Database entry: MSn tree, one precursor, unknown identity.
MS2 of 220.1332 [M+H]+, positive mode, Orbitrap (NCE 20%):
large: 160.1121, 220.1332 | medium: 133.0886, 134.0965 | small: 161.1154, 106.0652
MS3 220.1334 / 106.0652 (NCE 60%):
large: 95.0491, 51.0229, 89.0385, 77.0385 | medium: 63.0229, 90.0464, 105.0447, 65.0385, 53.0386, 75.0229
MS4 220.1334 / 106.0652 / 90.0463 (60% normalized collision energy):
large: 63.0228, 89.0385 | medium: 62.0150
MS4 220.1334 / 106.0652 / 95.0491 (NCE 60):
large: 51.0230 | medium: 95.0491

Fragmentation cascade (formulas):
C13H18NO2+, minus C6H10O2 gives C7H8N+, minus H2N gives C7H6+
Formula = C13H17NO2
Smiles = CC(CC(=O)O)N1CCCc2ccccc21
Name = 3-(1,2,3,4-tetrahydroquinolin-1-yl)butanoic acid
